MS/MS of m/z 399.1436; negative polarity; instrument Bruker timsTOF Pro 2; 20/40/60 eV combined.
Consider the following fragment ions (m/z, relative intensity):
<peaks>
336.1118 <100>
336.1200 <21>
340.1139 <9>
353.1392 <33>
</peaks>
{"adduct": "[M+HCOO]-", "formula": "C16H23ClN4O3", "groups": "amide; piperidine; pyrazole; aryl chloride", "name": "(2R,3R)-2-({1-[2-(4-chloro-1H-pyrazol-1-yl)acetyl]piperidin-4-yl}methyl)oxolane-3-carboxamide", "smiles": "O=C(N)C1CCOC1CC1CCN(C(=O)Cn2cc(Cl)cn2)CC1"}
